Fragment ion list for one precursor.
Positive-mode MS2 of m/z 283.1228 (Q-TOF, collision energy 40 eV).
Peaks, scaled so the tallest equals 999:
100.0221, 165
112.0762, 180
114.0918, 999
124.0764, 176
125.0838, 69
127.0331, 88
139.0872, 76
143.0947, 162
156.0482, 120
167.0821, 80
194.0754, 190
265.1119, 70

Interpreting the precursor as [M+H]+ gives M = 283.1228 - 1.0073, i.e. 282.1155 Da.
Candidates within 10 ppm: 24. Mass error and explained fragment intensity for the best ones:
C12H18N4O2S +1.7 ppm, 100%
C9H19FN4O3S -2.4 ppm, 89%
C10H23N2O3PS -4.2 ppm, 86%
C9H16F2N4O4 +5.5 ppm, 90%
C14H16F2N2O2 -8.7 ppm, 85%
The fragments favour C12H18N4O2S (+1.7 ppm; RDBE 6).
Fragment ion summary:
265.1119 C12H17N4OS+, loss of water (H2O)
194.0754 C9H12N3S+, loss of C3H7NO2
139.0872 C7H11N2O+, loss of C5H8N2OS
127.0331 C5H7N2S+, loss of C7H12N2O2
124.0764 C7H10NO+, loss of C5H9N3OS
114.0918 C6H12NO+, loss of C6H7N3OS
112.0762 C6H10NO+, loss of C6H9N3OS
What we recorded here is 3-[(3-cyclopropyl-1,2,4-thiadiazol-5-yl)amino]-1-(2-hydroxyethyl)piperidin-2-one, with formula C12H18N4O2S and SMILES O=C1C(Nc2nc(C3CC3)ns2)CCCN1CCO.
